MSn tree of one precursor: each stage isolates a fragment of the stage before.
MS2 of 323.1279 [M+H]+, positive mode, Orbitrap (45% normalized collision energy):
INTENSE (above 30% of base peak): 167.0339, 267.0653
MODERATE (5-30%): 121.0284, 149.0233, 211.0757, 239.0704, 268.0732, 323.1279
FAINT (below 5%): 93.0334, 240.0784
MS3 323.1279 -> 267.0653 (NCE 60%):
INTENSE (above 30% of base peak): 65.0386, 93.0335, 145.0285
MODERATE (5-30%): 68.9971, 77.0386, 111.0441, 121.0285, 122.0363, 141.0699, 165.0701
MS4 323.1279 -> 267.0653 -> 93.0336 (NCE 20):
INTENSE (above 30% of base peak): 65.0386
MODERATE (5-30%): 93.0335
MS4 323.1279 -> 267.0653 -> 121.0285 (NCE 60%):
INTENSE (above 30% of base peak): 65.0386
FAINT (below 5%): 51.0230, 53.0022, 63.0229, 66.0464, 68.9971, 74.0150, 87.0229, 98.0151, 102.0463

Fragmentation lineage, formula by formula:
C20H19O4+ -(C4H8)-> C16H11O4+ -(C10H6O3)-> C6H5O+
Q: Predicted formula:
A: C20H18O4
Q: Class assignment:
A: Flavones
Q: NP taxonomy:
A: Shikimates and Phenylpropanoids > Flavonoids
Q: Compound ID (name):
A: Licoflavone A
Q: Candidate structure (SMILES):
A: CC(C)=CCc1cc2c(=O)cc(-c3ccc(O)cc3)oc2cc1O
